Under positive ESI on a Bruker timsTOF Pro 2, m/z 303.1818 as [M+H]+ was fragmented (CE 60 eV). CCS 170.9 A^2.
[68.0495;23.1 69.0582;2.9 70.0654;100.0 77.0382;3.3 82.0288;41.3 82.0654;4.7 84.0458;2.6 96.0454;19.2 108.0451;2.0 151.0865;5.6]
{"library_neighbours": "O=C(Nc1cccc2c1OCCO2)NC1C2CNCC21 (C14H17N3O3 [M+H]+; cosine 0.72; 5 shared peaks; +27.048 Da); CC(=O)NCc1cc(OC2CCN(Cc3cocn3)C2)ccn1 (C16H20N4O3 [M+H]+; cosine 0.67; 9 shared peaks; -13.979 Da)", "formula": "C16H22N4O2", "fragments": "82.0288 C4H4NO+, 70.0654 C4H8N+, 68.0495 C4H6N+", "diagnostic_ions": "70.0654 = pyrrolinium (proline/pyrrolidine immonium)", "rdbe": "8", "groups": "tertiary amine, pyridine, pyrrolidine", "smiles": "CN(C)Cc1cc(OC2CCN(Cc3cocn3)C2)ccn1", "name": "dimethyl({[4-({1-[(1,3-oxazol-4-yl)methyl]pyrrolidin-3-yl}oxy)pyridin-2-yl]methyl})amine"}
